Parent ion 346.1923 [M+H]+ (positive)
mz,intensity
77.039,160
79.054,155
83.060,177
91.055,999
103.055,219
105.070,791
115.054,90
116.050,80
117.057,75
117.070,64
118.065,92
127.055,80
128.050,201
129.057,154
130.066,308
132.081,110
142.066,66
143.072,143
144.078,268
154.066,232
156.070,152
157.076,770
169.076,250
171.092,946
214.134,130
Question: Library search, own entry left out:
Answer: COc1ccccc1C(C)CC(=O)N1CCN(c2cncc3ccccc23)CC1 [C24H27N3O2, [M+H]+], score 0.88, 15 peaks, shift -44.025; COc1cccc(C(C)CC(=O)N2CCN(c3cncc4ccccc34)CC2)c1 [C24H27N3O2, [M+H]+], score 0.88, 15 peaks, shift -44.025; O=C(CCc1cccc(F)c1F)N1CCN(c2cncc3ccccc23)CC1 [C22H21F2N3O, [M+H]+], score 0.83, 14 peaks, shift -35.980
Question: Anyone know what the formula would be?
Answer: C22H23N3O
Question: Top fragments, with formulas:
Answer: 171.092 C11H11N2+; 157.076 C10H9N2+; 130.066 C9H8N+; 105.070 C8H9+; 91.055 C7H7+
Question: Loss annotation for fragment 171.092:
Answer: C11H13NO
Question: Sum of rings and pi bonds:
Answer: 13
Question: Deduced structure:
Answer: C(Cc1ccccc1)C(=O)N1CCN(c2cncc3ccccc23)CC1
Question: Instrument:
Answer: Bruker timsTOF Pro 2
Question: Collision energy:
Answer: 60 eV
Question: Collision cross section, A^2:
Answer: 176.2
